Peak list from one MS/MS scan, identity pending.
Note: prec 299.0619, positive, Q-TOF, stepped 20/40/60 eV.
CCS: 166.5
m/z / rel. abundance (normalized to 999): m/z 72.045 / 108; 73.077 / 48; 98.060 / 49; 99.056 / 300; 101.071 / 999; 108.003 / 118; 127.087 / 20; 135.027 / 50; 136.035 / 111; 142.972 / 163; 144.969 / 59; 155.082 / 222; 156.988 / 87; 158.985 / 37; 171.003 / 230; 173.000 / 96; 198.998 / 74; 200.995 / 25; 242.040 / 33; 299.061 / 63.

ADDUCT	[M+H]+
FORMULA	C13H15ClN2O2S
SMILES	O=C1CN(C(=O)CCSc2ccccc2Cl)CCN1
